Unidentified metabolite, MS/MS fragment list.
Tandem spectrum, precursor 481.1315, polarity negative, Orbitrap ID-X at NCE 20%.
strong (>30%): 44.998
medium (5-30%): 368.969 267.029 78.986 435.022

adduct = [M+HCOO]-
neutral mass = 436.1336
precursor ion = C21H26ClN4O5S-
fragments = 78.986 CH3O2S-
formula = C20H25ClN4O3S
rdbe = 10
class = Diazinanes / Piperazines
groups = amide, aniline nitrogen, pyridine, piperazine, aryl chloride
smiles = Cc1cnc(-c2cc(N3CCN(C(=O)CCS(C)(=O)=O)CC3)ncc2Cl)c(C)c1
